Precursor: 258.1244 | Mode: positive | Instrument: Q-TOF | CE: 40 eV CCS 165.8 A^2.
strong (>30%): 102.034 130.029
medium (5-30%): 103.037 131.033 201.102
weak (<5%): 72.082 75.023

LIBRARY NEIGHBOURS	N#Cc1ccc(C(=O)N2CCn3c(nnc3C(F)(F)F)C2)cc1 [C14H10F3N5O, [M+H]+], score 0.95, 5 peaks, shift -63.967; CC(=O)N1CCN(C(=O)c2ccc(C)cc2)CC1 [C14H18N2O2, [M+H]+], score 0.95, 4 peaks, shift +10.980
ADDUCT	[M+H]+
FORMULA	C14H15N3O2
RDBE	9
SMILES	CC1CN(C(=O)c2cccc(C#N)c2)CC(=O)N1C
